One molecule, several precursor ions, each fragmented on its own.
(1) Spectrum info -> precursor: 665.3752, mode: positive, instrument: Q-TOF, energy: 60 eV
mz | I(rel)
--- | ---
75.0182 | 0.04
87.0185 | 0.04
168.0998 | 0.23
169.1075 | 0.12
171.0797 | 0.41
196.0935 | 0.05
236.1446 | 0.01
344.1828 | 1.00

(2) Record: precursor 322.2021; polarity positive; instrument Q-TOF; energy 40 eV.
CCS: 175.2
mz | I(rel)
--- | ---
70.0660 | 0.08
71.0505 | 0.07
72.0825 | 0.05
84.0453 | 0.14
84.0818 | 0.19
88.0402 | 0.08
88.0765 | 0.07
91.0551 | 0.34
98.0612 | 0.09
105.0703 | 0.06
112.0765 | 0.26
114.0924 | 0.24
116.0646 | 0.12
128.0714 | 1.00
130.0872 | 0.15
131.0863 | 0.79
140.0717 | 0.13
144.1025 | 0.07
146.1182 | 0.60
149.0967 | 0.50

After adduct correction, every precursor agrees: 321.1930 from 665.3752 as [2M+Na]+; 321.1948 from 322.2021 as [M+H]+.
Question: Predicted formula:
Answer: C18H27NO4
Question: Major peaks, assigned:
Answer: from the [M+H]+ precursor, 149.0967 C10H13O+, 146.1182 C7H16NO2+, 131.0863 C10H11+, 128.0714 C6H10NO2+, 91.0551 C7H7+
Question: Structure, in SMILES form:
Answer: COCC1CN(C(=O)C(C)(O)C(C)c2ccccc2)CC(C)O1
